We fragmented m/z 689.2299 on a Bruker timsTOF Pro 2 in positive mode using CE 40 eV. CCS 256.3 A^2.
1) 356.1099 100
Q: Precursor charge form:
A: [2M+Na]+
Q: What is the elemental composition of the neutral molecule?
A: C18H20FNO2S
Q: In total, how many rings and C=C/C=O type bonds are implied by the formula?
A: 9
